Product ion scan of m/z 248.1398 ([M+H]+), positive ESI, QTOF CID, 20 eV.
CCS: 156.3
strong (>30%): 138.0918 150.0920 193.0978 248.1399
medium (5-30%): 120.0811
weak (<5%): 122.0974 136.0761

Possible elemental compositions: C13H17N3O2 (+1.8 ppm), C10H18FN3O3 (-2.8 ppm), C8H18ClN7 (+5.3 ppm), C8H17F4N3O (+7.1 ppm); 6 CHNOPSFCl formulas within 10 ppm
Deduce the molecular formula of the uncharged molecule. C13H17N3O2
Molecular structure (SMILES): COc1nc(C)cc(C)c1CNC(=O)NCC#C
